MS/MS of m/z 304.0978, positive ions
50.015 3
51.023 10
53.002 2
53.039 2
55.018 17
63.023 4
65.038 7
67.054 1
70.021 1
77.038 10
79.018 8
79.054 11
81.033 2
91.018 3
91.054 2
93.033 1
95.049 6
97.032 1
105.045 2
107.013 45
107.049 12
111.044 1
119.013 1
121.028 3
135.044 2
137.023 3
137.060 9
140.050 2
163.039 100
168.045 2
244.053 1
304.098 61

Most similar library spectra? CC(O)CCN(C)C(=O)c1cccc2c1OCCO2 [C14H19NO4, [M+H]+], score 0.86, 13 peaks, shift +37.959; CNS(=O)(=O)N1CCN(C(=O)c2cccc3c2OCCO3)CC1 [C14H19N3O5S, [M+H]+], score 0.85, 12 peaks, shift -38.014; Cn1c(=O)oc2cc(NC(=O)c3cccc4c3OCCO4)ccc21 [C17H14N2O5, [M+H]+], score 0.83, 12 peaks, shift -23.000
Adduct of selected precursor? [M+H]+
Which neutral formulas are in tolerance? C16H14FNO4 (-0.5 ppm), C10H15FN5O3P (+2.9 ppm), C9H11F6N5 (-4.4 ppm), C9H11F2N7O3 (+4.6 ppm); 26 CHNOPSFCl formulas within 5 ppm
Which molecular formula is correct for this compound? C16H14FNO4
Molecular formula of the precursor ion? C16H15FNO4+
Interpreted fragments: 163.039 C9H7O3+, 107.049 C7H7O+, 107.013 C6H3O2+
Compound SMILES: COc1cc(NC(=O)c2cccc3c2OCCO3)ccc1F
Instrument: Orbitrap ID-X, MSn scans merged into one pseudo-MS2
Collision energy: merged NCE 20/30/40/60
